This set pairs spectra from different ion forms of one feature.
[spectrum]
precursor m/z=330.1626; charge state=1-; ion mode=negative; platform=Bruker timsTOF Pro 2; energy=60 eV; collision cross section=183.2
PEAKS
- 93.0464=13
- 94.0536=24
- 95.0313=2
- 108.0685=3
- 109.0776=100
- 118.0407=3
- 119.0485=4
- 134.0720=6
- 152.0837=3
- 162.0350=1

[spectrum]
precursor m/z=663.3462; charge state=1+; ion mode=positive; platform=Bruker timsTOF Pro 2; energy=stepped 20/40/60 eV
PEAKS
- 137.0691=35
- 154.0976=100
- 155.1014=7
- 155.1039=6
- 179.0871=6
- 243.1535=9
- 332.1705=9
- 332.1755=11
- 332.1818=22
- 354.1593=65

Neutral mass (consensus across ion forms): 331.1699 from 330.1626 as [M-H]-; 331.1695 from 663.3462 as [2M+H]+
1. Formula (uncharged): C18H22FN3O2
2. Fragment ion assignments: from the [M-H]- precursor, 134.0720 C7H8N3-, 109.0776 C6H9N2-, 94.0536 C5H6N2-, 93.0464 C5H5N2-
3. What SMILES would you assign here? CC(C)c1nc(C(=O)NC2(c3ccc(F)cc3)CCOCC2)c[nH]1
